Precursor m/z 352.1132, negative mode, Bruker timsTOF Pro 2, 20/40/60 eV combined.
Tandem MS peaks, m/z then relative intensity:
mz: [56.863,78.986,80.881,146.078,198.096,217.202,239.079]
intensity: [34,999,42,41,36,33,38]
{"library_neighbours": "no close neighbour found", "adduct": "[M-H]-", "candidate_formulas": "C16H20FN3O3S (-1.3 ppm), C10H19F4N3O6 (-1.5 ppm), C9H17F2N9O2S (+3.1 ppm); 82 CHNOPSFCl formulas within 10 ppm", "formula": "C16H20FN3O3S", "fragments": "78.986 CH3O2S-", "groups": "sulfone; nitrile; urea; benzene ring; piperidine; aryl fluoride", "name": "N-[(4-cyano-3-fluorophenyl)methyl]-2-(methanesulfonylmethyl)piperidine-1-carboxamide", "smiles": "CS(=O)(=O)CC1CCCCN1C(=O)NCc1ccc(C#N)c(F)c1"}
